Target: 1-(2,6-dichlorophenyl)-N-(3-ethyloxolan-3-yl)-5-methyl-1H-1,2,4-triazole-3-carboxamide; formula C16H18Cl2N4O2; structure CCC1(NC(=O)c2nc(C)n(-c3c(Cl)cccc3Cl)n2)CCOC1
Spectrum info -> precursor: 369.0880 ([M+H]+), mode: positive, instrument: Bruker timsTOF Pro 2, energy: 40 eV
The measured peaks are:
184.9677 <0.07>
212.9626 <0.03>
253.0049 <0.04>
253.9890 <1.00> C10H6Cl2N3O+
271.0156 <0.06> C10H9Cl2N4O+
272.0011 <0.07>
Ion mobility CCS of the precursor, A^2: 184.3
